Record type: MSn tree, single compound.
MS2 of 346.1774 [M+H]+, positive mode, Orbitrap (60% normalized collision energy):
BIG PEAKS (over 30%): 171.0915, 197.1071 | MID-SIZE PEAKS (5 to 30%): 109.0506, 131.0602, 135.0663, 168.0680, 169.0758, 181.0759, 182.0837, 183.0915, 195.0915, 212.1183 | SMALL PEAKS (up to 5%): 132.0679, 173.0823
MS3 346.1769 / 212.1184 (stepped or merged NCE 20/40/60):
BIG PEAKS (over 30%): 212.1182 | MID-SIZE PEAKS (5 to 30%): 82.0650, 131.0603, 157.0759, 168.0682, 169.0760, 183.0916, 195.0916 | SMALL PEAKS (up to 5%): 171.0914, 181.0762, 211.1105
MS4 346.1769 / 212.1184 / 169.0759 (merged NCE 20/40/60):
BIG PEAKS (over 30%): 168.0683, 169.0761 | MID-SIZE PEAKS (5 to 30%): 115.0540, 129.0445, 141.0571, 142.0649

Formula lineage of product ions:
C19H20N7+, minus C6H6N4 gives C13H14N3+, minus C2H5N gives C11H9N2+
1. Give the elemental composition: C19H19N7
2. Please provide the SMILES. c12cccnc1nc(C1CCN(c3nccn4c(C)nnc34)CC1)cc2
